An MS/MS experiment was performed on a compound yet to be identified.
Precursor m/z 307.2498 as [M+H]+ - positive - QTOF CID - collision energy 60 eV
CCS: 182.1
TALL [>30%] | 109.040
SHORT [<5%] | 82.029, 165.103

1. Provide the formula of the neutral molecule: C17H30N4O
2. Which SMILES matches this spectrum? CCCN(C(=O)c1cnn(CC(C)C)c1C)C1CCNCC1
